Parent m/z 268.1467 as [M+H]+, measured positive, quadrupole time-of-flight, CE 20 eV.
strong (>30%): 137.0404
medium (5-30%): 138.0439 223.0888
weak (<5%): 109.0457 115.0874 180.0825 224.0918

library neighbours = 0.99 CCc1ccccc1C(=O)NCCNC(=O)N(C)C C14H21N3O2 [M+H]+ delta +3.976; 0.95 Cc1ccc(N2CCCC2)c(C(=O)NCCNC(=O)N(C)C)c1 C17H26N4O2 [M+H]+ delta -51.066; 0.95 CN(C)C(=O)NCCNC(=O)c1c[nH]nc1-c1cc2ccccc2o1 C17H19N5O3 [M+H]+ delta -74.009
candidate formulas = C14H22NO2P (+2.3 ppm), C12H23ClFNO2 (-2.7 ppm), C13H18FN3O2 (+4.2 ppm), C16H17N3O (+8.5 ppm); 11 CHNOPSFCl formulas within 10 ppm
formula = C13H18FN3O2
precursor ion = C13H19FN3O2+
fragments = 223.0888 C11H12FN2O2+; 137.0404 C8H6FO+
smiles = Cc1cc(F)ccc1C(=O)NCCNC(=O)N(C)C
